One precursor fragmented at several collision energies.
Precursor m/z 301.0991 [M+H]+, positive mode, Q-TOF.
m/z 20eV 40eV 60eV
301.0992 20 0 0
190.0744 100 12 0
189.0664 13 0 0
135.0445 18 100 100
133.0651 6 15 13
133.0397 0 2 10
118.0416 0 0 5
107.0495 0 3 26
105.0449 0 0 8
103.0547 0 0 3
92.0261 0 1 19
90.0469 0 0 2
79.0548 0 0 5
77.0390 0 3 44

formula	C16H13FN2O3
smiles	COc1ccc(-c2nnc(COc3ccccc3F)o2)cc1
